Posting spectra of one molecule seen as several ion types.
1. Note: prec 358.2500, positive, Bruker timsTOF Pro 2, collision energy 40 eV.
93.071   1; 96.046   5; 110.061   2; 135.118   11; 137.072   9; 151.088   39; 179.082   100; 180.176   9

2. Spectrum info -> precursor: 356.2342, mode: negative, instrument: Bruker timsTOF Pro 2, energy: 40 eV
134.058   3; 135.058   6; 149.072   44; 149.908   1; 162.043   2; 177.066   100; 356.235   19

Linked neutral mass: 357.2427 from 358.2500 as [M+H]+; 357.2415 from 356.2342 as [M-H]-
1. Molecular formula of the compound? C21H31N3O2
2. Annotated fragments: from the [M-H]- precursor, 177.066 C9H9N2O2-; 149.072 C8H9N2O-; 135.058 C7H7N2O-
3. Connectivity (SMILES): CCN(C(=O)CCc1c(C)nc(C)[nH]c1=O)C1C2CC3CC(C2)CC1C3
